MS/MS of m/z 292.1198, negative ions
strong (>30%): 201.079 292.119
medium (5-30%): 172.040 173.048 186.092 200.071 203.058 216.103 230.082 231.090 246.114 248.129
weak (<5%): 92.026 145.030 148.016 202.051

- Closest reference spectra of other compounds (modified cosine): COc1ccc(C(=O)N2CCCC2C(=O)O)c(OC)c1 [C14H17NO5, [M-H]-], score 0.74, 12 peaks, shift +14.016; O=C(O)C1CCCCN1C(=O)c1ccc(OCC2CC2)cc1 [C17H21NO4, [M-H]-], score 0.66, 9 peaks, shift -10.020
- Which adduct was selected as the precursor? [M-H]-
- Neutral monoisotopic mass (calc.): 293.1263
- Which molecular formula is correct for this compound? C15H19NO5
- Product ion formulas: 216.103 C13H14NO2-, 201.079 C12H11NO2-, 200.071 C12H10NO2-, 173.048 C10H7NO2-, 172.040 C10H6NO2-
- Putative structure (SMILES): COc1ccc(C(=O)N2CCCCC2C(=O)O)c(OC)c1
- Instrument: Bruker timsTOF Pro 2
- Collision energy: 20/40/60 eV combined
- CCS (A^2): 237.9
